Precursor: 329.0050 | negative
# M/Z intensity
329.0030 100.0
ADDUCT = [M-H]-
FORMULA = C14H11BrN4O
SMILES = Cc1cc2ncc(NC(=O)c3cccc(Br)c3)cn2n1
INSTRUMENT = Orbitrap ID-X
COLLISION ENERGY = NCE 20
